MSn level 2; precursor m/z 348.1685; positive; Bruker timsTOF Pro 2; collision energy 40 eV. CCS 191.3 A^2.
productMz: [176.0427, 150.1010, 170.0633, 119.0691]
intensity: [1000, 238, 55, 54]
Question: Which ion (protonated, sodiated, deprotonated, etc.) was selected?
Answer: [M+Na]+
Question: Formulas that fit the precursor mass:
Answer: C19H23N3O2 (+0.8 ppm), C12H23N9S (-1.3 ppm), C11H24FN5O5 (+9.6 ppm); 28 CHNOPSFCl formulas within 10 ppm
Question: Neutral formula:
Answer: C19H23N3O2
Question: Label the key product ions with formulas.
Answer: 176.0427 C6H7N3NaO2+
Question: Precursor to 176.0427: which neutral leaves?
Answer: C13H16
Question: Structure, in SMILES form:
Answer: Cc1nnc(CC(=O)N2CC3(CCCCC3)C2c2ccccc2)o1
